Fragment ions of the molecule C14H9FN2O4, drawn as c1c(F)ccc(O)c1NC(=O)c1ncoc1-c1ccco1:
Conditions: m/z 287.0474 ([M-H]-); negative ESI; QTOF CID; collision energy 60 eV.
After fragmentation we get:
strong (>30%): 152.015
medium (5-30%): 76.019 88.019 89.003 104.013 105.022 109.010 136.020
weak (<5%): 65.998 108.025 125.028
